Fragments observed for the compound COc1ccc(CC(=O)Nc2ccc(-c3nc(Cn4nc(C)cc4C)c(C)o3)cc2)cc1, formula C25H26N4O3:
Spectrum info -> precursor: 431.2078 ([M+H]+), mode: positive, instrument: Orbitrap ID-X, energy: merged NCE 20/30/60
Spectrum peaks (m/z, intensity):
mzs = [119.060, 120.044, 121.064, 133.064, 187.086, 188.071, 244.133, 267.113, 335.139, 431.208];
intensities = [31, 5, 10, 4, 32, 4, 3, 5, 100, 9];
ion = ["", "C7H6NO+", "C8H9O+", "C9H9O+", "C11H11N2O+", "", "", "", "C20H19N2O3+", "C25H27N4O3+"]
